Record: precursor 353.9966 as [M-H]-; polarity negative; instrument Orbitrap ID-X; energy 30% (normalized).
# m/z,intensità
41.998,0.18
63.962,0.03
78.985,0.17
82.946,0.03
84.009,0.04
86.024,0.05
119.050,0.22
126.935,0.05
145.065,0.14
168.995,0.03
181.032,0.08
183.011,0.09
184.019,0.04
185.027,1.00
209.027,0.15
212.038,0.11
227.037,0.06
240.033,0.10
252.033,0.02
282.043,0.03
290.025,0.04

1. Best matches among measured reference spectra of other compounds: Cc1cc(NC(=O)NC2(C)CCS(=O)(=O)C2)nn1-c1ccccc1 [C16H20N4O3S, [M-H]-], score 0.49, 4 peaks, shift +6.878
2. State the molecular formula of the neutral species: C12H15Cl2NO5S
3. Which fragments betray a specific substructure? 41.998 = cyanate
4. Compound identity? thiamphenicol
5. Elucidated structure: CS(=O)(=O)c1ccc(C(O)C(CO)NC(=O)C(Cl)Cl)cc1
